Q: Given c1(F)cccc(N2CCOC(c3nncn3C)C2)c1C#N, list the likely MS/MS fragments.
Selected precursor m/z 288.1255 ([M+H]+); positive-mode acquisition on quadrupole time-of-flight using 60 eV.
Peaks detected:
moz = [95.0294, 109.0449, 122.0404, 135.0482, 146.0407, 147.0368, 149.0519, 163.0670];
height = [32, 24, 69, 39, 29, 41, 100, 42];
CCS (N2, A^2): 158.5
